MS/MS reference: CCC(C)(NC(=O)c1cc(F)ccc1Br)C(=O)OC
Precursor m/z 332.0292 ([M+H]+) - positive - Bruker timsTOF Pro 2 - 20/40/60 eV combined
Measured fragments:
# FAINT (up to 5%)
300.005
# MODERATE (5 to 30%)
94.022
# INTENSE (over 30%)
200.936; 272.009; 172.940
CCS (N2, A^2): 158.8
